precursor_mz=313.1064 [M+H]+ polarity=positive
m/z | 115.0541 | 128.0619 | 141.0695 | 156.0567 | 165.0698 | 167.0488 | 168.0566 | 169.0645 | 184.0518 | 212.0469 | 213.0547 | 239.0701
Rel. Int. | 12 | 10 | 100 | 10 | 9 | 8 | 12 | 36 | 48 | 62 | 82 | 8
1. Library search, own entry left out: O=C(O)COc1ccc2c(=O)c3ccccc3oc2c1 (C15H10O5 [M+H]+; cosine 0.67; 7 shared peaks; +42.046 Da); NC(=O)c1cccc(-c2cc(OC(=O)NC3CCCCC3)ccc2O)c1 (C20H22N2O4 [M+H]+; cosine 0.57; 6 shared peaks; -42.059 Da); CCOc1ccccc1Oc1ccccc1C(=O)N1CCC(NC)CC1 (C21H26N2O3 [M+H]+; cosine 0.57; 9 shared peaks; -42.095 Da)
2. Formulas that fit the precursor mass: C10H20N2O7S (0.0 ppm), C12H17N4O4P (+1.2 ppm), C18H16O5 (-2.1 ppm); 28 CHNOPSFCl formulas within 5 ppm
3. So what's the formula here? C18H16O5
4. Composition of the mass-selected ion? C18H17O5+
5. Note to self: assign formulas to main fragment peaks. 213.0547 C13H9O3+; 212.0469 C13H8O3+; 184.0518 C12H8O2+
6. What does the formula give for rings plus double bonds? 11
7. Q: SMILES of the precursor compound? CCOC(=O)C(C)Oc1ccc2c(c1)oc(=O)c1ccccc12
8. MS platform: Orbitrap ID-X
9. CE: NCE 60%
